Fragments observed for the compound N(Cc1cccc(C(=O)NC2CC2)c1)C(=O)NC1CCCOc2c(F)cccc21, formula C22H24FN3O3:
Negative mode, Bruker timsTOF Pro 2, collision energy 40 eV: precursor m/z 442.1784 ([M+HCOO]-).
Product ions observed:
111.0255:40[C6H4FO-] 138.0364:38[C7H5FNO-] 163.0561:10[C10H8FO-] 180.0826:45[C10H11FNO-] 187.0873:49[C11H11N2O-] 189.1028:23[C11H13N2O-] 215.0829:100[C12H11N2O2-] 396.1728:9[C22H23FN3O3-]
